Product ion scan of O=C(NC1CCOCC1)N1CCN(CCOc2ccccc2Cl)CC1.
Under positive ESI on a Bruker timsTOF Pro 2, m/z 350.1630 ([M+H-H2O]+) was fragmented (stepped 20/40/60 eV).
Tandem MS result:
mz: [125.015, 125.026, 155.027, 241.107, 350.167]
intensity: [57, 16, 100, 52, 90]
label: ["C7H6Cl+", null, "C8H8ClO+", null, null]
